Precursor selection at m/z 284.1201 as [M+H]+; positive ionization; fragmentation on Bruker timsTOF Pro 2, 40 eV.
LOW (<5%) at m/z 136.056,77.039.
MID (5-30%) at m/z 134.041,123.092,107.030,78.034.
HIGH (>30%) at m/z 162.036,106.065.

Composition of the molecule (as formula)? C16H14FN3O
Structure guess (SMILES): CC(NC(=O)c1cc2c(F)cccc2[nH]1)c1ccccn1
